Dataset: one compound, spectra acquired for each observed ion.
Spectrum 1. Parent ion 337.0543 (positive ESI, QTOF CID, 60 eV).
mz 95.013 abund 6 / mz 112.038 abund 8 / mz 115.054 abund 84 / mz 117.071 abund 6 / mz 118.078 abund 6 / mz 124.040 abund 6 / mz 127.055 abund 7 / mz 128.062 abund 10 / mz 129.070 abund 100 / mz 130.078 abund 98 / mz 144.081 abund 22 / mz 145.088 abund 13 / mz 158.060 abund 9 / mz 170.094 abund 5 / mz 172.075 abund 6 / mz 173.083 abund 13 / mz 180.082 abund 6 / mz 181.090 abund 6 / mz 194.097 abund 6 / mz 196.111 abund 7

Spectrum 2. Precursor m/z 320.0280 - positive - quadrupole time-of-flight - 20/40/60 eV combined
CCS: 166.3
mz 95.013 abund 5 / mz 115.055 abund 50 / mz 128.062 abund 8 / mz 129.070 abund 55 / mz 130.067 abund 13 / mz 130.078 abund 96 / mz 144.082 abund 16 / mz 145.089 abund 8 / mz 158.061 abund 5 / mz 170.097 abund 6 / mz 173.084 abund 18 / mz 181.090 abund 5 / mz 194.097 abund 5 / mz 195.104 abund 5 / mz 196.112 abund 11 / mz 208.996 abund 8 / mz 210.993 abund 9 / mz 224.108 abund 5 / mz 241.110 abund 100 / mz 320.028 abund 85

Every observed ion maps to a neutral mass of 336.0470 from 337.0543 as [M+H]+; 336.0473 from 320.0280 as [M+H-NH3]+.
formula: C15H17BrN2O2
fragments: from the [M+H]+ precursor, 145.088 C10H11N+, 144.081 C10H10N+, 130.078 C10H10+, 129.070 C10H9+, 115.054 C9H7+
smiles: Cc1cc2c(cc1Br)CN(C(=O)C1CC1C(N)=O)CC2
